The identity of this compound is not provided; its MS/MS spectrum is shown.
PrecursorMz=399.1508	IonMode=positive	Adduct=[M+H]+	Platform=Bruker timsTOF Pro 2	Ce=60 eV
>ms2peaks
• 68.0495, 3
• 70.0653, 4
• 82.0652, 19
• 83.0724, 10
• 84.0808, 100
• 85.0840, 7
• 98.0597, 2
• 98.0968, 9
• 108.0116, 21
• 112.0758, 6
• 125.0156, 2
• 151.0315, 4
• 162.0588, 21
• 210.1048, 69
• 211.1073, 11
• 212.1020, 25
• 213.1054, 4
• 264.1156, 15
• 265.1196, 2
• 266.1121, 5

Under [M+H]+, neutral M equals 399.1508 - 1.0073 = 398.1435 Da.
Candidates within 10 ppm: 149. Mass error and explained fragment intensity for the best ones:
C11H27N8O2PS2 -0.2 ppm, 98%
C12H18F4N8O3 -0.7 ppm, 97%
C19H27ClN2O3S +1.1 ppm, 96%
C18H27N2O4PS +1.5 ppm, 98%
C13H22F3N6O3P -2.0 ppm, 98%
Equal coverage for C19H27ClN2O3S and C11H27N8O2PS2 in the MS/MS; the formula we report is C19H27ClN2O3S (+1.1 ppm, RDBE 7).
Given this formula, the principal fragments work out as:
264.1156 C15H19ClNO+, loss of C4H9NO2S
210.1048 C12H17ClN+, loss of C7H11NO3S
162.0588 C6H12NO2S+, loss of C13H16ClNO
108.0116 C2H6NO2S+, loss of C17H22ClNO
84.0808 C5H10N+, loss of C14H18ClNO3S; tetrahydropyridinium (piperidine type)
83.0724 C5H9N+, loss of C14H19ClNO3S
82.0652 C5H8N+, loss of C14H20ClNO3S
Interpreted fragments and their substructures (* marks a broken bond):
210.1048 *N1CCC(C)(c2cccc(Cl)c2)CC1
162.0588 *C1CCN(S(C)(=O)=O)CC1
84.0808 *C1CCN(*)CC1
83.0724 *C1CCN(*)CC1
These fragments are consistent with 4-(3-chlorophenyl)-1-(1-methanesulfonylpiperidine-4-carbonyl)-4-methylpiperidine, C19H27ClN2O3S (CC1(c2cccc(Cl)c2)CCN(C(=O)C2CCN(S(C)(=O)=O)CC2)CC1).
